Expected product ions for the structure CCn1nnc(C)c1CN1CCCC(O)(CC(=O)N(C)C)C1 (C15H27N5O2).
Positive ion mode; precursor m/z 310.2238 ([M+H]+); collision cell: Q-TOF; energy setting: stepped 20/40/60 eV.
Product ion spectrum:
96.056 / 31 C4H6N3+; 96.082 / 18 C6H10N+; 108.081 / 5 C7H10N+; 112.076 / 17 C6H10NO+; 124.088 / 49 C6H10N3+; 136.076 / 21 C8H10NO+; 169.135 / 9 C9H17N2O+; 177.139 / 7; 181.135 / 33 C10H17N2O+; 199.145 / 71 C10H19N2O2+; 237.161 / 8; 264.207 / 6; 282.218 / 13; 292.214 / 34 C15H26N5O+; 310.224 / 100 C15H28N5O2+
CCS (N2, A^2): 173.1
